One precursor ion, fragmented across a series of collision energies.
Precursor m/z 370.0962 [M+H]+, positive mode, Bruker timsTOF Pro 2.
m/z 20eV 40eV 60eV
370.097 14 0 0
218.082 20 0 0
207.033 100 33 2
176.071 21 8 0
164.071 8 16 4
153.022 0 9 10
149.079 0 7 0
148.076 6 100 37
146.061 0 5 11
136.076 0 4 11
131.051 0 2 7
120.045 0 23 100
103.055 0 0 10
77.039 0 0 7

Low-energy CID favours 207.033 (C10H8ClN2O+), whereas high-energy CID favours 120.045 (C7H6NO+).
Question: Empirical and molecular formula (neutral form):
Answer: C19H16ClN3O3
Question: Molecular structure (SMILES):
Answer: CC1Oc2ccccc2N(CCc2nc(-c3ccccc3Cl)no2)C1=O
